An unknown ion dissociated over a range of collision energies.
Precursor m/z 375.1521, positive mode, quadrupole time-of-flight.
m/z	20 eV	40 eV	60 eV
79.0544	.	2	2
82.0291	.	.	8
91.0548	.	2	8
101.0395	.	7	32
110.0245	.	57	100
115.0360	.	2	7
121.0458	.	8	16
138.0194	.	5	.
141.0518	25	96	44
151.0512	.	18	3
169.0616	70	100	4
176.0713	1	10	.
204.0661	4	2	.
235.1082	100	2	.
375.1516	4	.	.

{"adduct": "[M+H]+", "fragments": "235.1082 C12H15N2O3+; 169.0616 C7H9N2O3+; 141.0518 C8H7F2+", "formula": "C20H20F2N2O3", "smiles": "CC(c1ccc(F)c(F)c1)N(C)C(=O)CN1C(=O)C2C3C=CC(C3)C2C1=O"}
